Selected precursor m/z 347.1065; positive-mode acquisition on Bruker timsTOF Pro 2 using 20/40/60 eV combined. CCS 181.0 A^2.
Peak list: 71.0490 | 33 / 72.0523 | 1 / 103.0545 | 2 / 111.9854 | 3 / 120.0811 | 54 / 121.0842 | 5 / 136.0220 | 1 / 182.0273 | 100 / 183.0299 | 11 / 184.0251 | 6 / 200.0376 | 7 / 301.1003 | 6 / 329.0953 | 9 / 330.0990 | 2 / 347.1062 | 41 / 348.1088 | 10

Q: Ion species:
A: [M+H]+
Q: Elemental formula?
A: C17H18N2O4S
Q: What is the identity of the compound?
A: 2-{4-[2-(oxolan-2-yl)-1,3-thiazole-4-amido]phenyl}propanoic acid
Q: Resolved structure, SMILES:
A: CC(C(=O)O)c1ccc(NC(=O)c2csc(C3CCCO3)n2)cc1
